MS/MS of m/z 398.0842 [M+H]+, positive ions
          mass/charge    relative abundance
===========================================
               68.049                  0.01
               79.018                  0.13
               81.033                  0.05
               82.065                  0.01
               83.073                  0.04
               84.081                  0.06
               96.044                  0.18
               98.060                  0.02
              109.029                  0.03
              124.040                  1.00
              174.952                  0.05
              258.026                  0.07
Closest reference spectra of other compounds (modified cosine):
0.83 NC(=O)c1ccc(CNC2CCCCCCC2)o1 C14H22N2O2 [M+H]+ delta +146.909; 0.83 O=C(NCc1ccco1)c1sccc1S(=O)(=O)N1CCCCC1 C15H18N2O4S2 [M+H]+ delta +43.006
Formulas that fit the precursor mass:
C16H19N3O5S2 (+0.8 ppm), C10H17F5N5O2PS (+2.1 ppm), C11H19F3NO9P (+5.0 ppm), C15H22F2NO3PS2 (+5.7 ppm), C12H21FN5O3PS2 (-9.6 ppm); 189 CHNOPSFCl formulas within 10 ppm
Deduce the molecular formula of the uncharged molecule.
C16H19N3O5S2
Identify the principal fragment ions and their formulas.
124.040 C6H6NO2+, 96.044 C5H6NO+, 79.018 C5H3O+
Tentative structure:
NC(=O)c1ccc(CNC(=O)c2sccc2S(=O)(=O)N2CCCCC2)o1
Instrument:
Bruker timsTOF Pro 2
Energy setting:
40 eV
Collision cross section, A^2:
183.9
